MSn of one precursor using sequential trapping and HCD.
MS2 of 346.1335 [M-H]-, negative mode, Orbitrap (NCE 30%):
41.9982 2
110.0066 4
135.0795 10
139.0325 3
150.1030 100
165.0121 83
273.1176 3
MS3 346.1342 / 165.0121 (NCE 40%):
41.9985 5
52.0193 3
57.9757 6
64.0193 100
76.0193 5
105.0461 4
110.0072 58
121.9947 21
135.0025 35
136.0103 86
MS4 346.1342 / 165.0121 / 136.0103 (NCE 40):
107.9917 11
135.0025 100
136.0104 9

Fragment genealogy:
C16H20N5O2S-, minus C9H15N3O gives C7H5N2OS-, minus CHO gives C6H4N2S-
So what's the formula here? C16H21N5O2S
Q: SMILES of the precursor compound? Cc1ccc(NC(=O)NCc2nc3c(s2)COCC3)c(N(C)C)n1
